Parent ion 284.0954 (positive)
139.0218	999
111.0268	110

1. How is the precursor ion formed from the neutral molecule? [M+H]+
2. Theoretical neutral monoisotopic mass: 283.0878
3. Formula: C13H17NO4S
4. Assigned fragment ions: 139.0218 C7H7OS+; 111.0268 C6H7S+
5. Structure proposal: Cc1scc(C(=O)N2CCOCC2CC(=O)O)c1C
6. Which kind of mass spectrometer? Bruker timsTOF Pro 2
7. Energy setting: 20/40/60 eV combined
8. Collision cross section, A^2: 161.0
